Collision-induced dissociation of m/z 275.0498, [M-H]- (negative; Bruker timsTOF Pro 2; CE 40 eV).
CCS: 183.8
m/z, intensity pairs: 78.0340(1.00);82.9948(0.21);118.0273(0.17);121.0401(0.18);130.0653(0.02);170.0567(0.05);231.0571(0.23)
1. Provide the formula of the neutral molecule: C13H12N2O3S
2. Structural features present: carboxylic acid, amide, pyridine, thiophene
3. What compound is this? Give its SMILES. c1cc(C(=O)O)ncc1C(=O)NC(C)c1ccsc1
